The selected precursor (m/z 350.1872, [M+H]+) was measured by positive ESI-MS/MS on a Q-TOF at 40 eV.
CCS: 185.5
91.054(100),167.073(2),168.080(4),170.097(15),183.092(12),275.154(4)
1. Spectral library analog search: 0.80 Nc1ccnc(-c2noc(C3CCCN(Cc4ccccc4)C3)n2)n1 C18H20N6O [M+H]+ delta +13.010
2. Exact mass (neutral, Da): 349.1790
3. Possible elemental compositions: C21H23N3O2 (+2.6 ppm), C20H28ClNO2 (-2.7 ppm), C15H25F2N3O4 (-4.0 ppm), C14H20FN9O (+7.0 ppm); 38 CHNOPSFCl formulas within 10 ppm
4. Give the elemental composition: C21H23N3O2
5. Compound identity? 2-(benzyloxy)-N-[1-(2-cyanophenyl)piperidin-4-yl]acetamide
6. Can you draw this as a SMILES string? c1(COCC(=O)NC2CCN(c3ccccc3C#N)CC2)ccccc1
